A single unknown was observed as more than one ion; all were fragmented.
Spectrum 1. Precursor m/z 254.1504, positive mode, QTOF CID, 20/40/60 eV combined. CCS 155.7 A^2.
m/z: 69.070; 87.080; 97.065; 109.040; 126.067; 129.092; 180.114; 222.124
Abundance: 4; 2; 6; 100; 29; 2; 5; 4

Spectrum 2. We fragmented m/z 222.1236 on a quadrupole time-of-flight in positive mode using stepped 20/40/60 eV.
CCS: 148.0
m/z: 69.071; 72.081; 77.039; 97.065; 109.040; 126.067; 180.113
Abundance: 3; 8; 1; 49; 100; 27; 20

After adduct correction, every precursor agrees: 253.1431 from 254.1504 as [M+H]+; 253.1425 from 222.1236 as [M+H-CH3OH]+.
Best-fit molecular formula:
C12H19N3O3
Main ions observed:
from the [M+H]+ precursor, 180.114 C9H14N3O+; 126.067 C5H8N3O+; 109.040 C5H5N2O+; 97.065 C6H9O+; 69.070 C5H9+
Top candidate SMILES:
CCC(C)(CC(=O)OC)NC(=O)c1cc(C)n[nH]1
